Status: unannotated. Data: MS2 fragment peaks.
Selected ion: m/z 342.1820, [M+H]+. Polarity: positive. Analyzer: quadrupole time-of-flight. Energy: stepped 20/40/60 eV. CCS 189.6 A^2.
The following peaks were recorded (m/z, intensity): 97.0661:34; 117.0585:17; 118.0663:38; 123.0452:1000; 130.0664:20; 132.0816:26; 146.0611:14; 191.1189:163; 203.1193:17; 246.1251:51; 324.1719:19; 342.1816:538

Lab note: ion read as [M+H]+, so M = 342.1820 - 1.0073 = 341.1747 Da.
There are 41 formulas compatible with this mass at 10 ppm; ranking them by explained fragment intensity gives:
C12H23N9OS +0.3 ppm, 100%
C19H23N3O3 +2.3 ppm, 100%
C17H28NO4P -2.6 ppm, 100%
C14H24ClN7O +4.8 ppm, 100%
Tied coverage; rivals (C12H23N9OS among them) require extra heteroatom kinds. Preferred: C19H23N3O3, +2.3 ppm, RDBE 10.
Interpreting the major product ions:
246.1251 C13H16N3O2+, loss of C6H8O
191.1189 C11H15N2O+, loss of C8H9NO2
123.0452 C7H7O2+, loss of C12H17N3O
118.0663 C8H8N+, loss of C11H16N2O3
97.0661 C6H9O+, loss of C13H15N3O2
Annotation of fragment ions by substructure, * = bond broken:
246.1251 *C(=O)NCC1CC(=O)N(CC)C1c1cccnc1
191.1189 *C1CC(=O)N(CC)C1c1cccnc1
123.0452 *C(=O)c1oc(C)cc1C
97.0661 *c1oc(C)cc1C
These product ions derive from CCN1C(=O)CC(CNC(=O)c2oc(C)cc2C)C1c1cccnc1, molecular formula C19H23N3O3.
